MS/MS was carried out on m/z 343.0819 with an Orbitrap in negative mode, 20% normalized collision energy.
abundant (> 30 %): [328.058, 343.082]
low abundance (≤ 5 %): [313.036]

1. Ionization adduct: [M-H]-
2. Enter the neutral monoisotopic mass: 344.0896
3. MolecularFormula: C18H16O7
4. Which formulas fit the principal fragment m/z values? 328.058 C17H12O7-
5. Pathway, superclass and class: Polyketides > Polycyclic aromatic polyketides > Anthraquinones and anthrones
6. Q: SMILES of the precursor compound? COc1cc2c(c(O)c1OC)C(=O)c1c(cc(C)c(O)c1OC)C2=O
7. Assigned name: Obtusin
